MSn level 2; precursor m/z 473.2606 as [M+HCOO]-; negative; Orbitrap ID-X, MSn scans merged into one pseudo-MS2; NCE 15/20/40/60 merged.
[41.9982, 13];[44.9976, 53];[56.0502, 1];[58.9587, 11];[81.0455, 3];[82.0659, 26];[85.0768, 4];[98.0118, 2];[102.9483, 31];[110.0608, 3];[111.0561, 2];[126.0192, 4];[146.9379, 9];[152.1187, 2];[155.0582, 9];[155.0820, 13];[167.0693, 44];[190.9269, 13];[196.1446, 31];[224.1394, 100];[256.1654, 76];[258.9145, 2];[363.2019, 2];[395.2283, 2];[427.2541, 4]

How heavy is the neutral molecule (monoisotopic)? 428.2635. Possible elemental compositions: C20H36N4O6 (-2.5 ppm), C25H42Cl2O (+2.6 ppm), C13H36N10O4S (-4.1 ppm), C14H34F2N10OS (+4.2 ppm); 35 CHNOPSFCl formulas within 5 ppm. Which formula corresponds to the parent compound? C20H36N4O6. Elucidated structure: CCC(C)C(NC(=O)N1CCN(C(=O)NC(C(=O)OC)C(C)CC)CC1)C(=O)OC.
